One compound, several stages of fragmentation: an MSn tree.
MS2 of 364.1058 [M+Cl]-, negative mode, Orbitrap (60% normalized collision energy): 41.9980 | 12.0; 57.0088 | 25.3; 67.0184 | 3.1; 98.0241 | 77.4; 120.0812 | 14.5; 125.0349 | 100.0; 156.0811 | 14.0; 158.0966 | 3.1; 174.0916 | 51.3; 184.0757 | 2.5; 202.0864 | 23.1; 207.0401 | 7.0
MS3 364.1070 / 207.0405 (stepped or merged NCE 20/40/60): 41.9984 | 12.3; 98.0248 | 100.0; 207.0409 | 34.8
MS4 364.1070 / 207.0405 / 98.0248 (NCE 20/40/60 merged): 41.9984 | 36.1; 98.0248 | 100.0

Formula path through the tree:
C17H19ClN3O4-, minus C8H12ClN gives C9H7N2O4-, minus C5H3NO2 gives C4H4NO2-
FORMULA: C17H19N3O4
SMILES: Cc1ccc(NC(=O)CCC(=O)NNC(=O)c2ccco2)c(C)c1
NAME: N-(2,4-dimethylphenyl)-4-[2-(2-furoyl)hydrazino]-4-oxobutanamide
